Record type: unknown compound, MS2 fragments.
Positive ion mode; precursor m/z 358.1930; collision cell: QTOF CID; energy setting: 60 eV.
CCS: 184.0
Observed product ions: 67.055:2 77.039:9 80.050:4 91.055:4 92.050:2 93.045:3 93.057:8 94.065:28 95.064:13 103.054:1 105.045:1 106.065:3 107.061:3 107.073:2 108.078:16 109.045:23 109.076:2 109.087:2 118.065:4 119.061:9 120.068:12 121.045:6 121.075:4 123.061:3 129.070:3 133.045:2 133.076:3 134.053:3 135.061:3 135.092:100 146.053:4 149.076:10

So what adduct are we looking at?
[M+H]+
What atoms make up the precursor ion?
C20H25FN3O2+
Can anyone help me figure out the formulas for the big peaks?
149.076 C10H10F+, 135.092 C8H11N2+, 120.068 C7H8N2+, 109.045 C7H6F+, 94.065 C6H8N+
Which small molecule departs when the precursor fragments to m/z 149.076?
C10H15N3O2
Which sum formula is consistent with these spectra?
C20H24FN3O2
Translate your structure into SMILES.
Cn1cc2c(n1)CCCC2NC(=O)C1(c2cccc(F)c2)CCOCC1
